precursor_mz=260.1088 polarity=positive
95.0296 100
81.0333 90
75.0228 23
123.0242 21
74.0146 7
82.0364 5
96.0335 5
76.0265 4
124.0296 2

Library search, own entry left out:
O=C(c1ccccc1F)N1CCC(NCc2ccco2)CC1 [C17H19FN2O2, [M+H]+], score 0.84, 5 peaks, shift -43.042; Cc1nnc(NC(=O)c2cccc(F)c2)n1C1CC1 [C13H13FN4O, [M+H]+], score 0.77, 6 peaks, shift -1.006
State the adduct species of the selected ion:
[M+H]+
Mass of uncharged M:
259.1009
Predicted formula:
C15H14FNO2
Key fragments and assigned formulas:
123.0242 C7H4FO+; 95.0296 C6H4F+; 81.0333 C5H5O+; 75.0228 C6H3+; 74.0146 C6H2+
Structure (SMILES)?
O=C(c1ccc(F)cc1)N(Cc1ccco1)C1CC1
Instrument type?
Bruker timsTOF Pro 2
Collision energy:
60 eV
Collision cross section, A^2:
153.3
